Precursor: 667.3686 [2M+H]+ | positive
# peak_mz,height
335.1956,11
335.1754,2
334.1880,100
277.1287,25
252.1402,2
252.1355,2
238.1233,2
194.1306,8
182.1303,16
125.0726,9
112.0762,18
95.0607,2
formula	C16H23N5O3
fragments	334.1880 C16H24N5O3+; 277.1287 C13H17N4O3+; 182.1303 C9H16N3O+; 125.0726 C6H9N2O+; 112.0762 C6H10NO+
smiles	CCc1ocnc1C(=O)NCC1OCCN(C)C1c1cncn1C
instrument	Bruker timsTOF Pro 2
collision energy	20/40/60 eV combined
ccs	253.6
